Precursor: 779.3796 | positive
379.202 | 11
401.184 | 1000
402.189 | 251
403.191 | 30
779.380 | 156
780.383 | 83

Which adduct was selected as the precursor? [2M+Na]+
Q: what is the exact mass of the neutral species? 378.1943
MolecularFormula: C23H26N2O3
Instrument: Bruker timsTOF Pro 2
Collision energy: 20 eV
CCS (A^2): 272.1
